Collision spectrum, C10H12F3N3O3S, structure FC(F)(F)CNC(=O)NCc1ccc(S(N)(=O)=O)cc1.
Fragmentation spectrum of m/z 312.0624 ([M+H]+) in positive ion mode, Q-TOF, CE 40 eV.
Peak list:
-----
231.0751 <0.030>
171.0114 <0.045>
170.0274 <0.033> [C7H8NO2S+]
125.0322 <0.025> [C3H4F3N2+]
122.0604 <0.094>
107.0493 <0.460>
106.0653 <1.000> [C7H8N+]
95.0500 <0.025>
94.0654 <0.074>
91.0542 <0.026> [C7H7+]
89.0387 <0.384> [C7H5+]
79.0541 <0.202> [C6H7+]
77.0387 <0.195> [C6H5+]
-----
Ion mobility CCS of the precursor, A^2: 169.0
